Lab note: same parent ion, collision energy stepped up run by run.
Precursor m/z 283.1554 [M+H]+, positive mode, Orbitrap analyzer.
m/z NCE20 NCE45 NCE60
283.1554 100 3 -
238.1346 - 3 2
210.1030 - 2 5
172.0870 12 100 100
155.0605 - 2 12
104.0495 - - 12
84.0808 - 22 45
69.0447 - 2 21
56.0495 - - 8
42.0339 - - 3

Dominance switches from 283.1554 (C16H19N4O+) to 172.0870 (C10H10N3+) across the collision energy range.
Q: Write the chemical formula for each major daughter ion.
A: 172.0870 C10H10N3+; 155.0605 C10H7N2+; 84.0808 C5H10N+; 69.0447 C3H5N2+
Q: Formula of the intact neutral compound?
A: C16H18N4O
Q: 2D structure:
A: O=C1NCCCCC1Nc1ccnc(-c2ccccc2)n1
